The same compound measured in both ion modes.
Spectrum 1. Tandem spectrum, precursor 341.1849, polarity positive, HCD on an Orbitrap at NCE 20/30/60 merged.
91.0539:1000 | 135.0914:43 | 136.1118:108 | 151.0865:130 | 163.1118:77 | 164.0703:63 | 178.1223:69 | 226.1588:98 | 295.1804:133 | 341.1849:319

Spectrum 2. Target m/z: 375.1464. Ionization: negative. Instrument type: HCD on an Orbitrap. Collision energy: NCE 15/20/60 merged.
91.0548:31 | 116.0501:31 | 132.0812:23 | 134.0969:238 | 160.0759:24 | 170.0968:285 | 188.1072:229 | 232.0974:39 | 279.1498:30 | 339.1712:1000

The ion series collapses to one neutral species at 340.1776 from 341.1849 as [M+H]+; 340.1770 from 375.1464 as [M+Cl]-.
formula	C20H24N2O3
fragments	from the [M+H]+ precursor, 295.1804 C19H23N2O+, 178.1223 C11H16NO+, 164.0703 C9H10NO2+, 136.1118 C9H14N+, 91.0539 C7H7+
smiles	CCc1cccc(C)c1NC(=O)CC(NCc1ccccc1)C(=O)O
